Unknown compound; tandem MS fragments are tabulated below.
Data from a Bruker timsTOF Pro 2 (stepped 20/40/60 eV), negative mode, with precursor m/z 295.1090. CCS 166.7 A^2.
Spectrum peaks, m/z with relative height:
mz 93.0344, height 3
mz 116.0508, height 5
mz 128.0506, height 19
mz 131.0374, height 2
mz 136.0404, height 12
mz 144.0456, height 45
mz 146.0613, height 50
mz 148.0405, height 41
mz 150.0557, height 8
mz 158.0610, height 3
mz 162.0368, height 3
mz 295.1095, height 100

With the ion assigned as [M-H]-, the free molecule has mass 295.1090 + 1.0073 = 296.1163.
35 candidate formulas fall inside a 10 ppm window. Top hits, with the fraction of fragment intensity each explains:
C17H16N2O3 +0.6 ppm, 98%
C10H16N8OS -1.7 ppm, 98%
C14H17FN2O4 -3.2 ppm, 100%
C10H13FN8O2 +5.8 ppm, 100%
Coverage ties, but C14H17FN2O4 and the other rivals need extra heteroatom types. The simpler C17H16N2O3 is right (+0.6 ppm; RDBE 11).
Fragment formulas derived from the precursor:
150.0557 C8H8NO2-, loss of C9H7NO
148.0405 C8H6NO2-, loss of C9H9NO
146.0613 C9H8NO-, loss of C8H7NO2
144.0456 C9H6NO-, loss of C8H9NO2
136.0404 C7H6NO2-, loss of C10H9NO
128.0506 C9H6N-, loss of C8H9NO3
116.0508 C8H6N-, loss of C9H9NO3
The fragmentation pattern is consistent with O=C1CC(CNC(=O)c2cccc(O)c2)c2ccccc2N1, formula C17H16N2O3.
